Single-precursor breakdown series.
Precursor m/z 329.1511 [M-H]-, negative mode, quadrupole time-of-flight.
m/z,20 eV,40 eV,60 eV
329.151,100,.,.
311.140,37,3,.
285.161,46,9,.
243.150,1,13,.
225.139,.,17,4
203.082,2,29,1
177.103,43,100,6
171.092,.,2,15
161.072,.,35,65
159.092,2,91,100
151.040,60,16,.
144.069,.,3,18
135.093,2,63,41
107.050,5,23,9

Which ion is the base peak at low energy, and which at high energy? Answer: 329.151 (C18H21N2O4-) and 159.092 (C10H11N2-), respectively.
Peak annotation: 311.140 C18H19N2O3-, 285.161 C17H21N2O2-, 243.150 C15H19N2O-, 225.139 C15H17N2-, 203.082 C11H11N2O2-, 177.103 C10H13N2O-, 171.092 C11H11N2-, 161.072 C9H9N2O-. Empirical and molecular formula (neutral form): C18H22N2O4. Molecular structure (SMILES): CC(=O)Nc1c(C)ccc(NC(=O)C2CC=CCC2C(=O)O)c1C.
